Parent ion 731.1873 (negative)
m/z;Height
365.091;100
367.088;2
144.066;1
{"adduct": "[2M-H]-", "formula": "C17H19ClN2O5", "groups": "carboxylic acid, amide, lactam, benzene ring, morpholine, aryl chloride", "smiles": "O=C(O)CC1CN(C(=O)C2CCN(c3ccc(Cl)cc3)C2=O)CCO1", "instrument": "Bruker timsTOF Pro 2", "collision_energy": "20 eV", "ccs": "251.6"}
